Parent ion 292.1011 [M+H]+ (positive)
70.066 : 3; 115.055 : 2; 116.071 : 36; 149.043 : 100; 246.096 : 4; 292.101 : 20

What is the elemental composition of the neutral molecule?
C15H17NO3S
Calculated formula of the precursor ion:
C15H18NO3S+
Peak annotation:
246.096 C14H16NOS+; 149.043 C9H9S+; 116.071 C5H10NO2+
What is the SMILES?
O=C(O)C1CCCN1C(=O)C1SCCc2ccccc21
MS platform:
Bruker timsTOF Pro 2
Collision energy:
20 eV
